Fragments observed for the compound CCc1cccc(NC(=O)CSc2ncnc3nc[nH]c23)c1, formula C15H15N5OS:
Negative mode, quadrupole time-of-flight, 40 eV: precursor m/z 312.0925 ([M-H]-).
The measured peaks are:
+++ (>30%): 117.021 [C5HN4-], 119.037 [C5H3N4-], 150.001, 151.009 [C5H3N4S-], 191.004 [C7H3N4OS-], 238.111
++ (5-30%): 163.008 [C6H3N4S-], 165.025 [C6H5N4S-]
